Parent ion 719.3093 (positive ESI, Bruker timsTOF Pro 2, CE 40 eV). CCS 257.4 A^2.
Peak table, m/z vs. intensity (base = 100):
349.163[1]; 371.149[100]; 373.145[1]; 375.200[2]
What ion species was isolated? [2M+Na]+
Formula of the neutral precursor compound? C17H21FN4O3
